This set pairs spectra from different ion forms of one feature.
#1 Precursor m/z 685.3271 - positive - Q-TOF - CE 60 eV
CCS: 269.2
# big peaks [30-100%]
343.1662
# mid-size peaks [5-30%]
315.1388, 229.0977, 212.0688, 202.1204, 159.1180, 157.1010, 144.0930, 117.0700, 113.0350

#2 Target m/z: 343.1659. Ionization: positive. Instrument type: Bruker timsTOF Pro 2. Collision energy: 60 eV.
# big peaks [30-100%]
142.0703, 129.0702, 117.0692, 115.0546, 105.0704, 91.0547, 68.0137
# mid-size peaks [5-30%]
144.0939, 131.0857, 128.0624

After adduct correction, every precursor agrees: 342.1599 from 685.3271 as [2M+H]+; 342.1586 from 343.1659 as [M+H]+.
Formula: C19H22N2O4
For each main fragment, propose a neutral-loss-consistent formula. from the [2M+H]+ precursor, 343.1662 C19H23N2O4+; 159.1180 C12H15+; 157.1010 C12H13+; 144.0930 C11H12+; 117.0700 C9H9+
Connectivity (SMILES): CCOC(=O)c1cc(C(=O)N2CC(c3ccc(C)cc3)CC2C)on1
